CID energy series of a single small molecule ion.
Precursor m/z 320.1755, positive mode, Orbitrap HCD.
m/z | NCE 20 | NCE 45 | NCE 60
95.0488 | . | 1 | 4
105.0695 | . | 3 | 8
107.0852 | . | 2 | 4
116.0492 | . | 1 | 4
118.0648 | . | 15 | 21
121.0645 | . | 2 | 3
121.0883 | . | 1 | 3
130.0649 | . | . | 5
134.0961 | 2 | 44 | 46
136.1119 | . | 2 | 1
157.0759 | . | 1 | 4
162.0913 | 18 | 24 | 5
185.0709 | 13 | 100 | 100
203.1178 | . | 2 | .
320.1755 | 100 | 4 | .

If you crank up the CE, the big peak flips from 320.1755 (C20H22N3O+) to 185.0709 (C11H9N2O+).
Q: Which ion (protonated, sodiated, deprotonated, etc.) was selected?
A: [M+H]+
Q: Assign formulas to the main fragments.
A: 185.0709 C11H9N2O+; 162.0913 C10H12NO+; 134.0961 C9H12N+; 118.0648 C8H8N+
Q: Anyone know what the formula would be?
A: C20H21N3O
Q: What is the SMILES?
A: Cc1ccc(N(C)C(=O)c2cnn(-c3ccccc3)c2C)c(C)c1
Q: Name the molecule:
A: N-(2,4-dimethylphenyl)-N,5-dimethyl-1-phenyl-1H-pyrazole-4-carboxamide
